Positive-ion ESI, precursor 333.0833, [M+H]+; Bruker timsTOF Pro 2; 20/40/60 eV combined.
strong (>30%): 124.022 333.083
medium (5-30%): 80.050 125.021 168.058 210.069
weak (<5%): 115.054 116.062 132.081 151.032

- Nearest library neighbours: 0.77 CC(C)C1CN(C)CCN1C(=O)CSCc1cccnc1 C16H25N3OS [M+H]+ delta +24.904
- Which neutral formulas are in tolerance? C17H17ClN2OS (+3.0 ppm), C10H19F2N2O4PS (-3.3 ppm), C9H13ClN8O4 (+3.6 ppm); 92 CHNOPSFCl formulas within 10 ppm
- What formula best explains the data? C17H17ClN2OS
- Write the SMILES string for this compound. O=C(CSCc1ccncc1)NC1CC1c1ccccc1Cl
